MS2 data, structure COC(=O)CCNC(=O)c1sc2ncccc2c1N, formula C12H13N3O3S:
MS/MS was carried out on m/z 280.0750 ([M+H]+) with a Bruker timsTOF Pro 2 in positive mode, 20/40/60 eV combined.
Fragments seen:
280.0759 60
177.0126 100
151.0331 5
149.0178 59
147.0018 7
122.0064 7
105.0451 38
78.0338 3
Collision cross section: 164.9
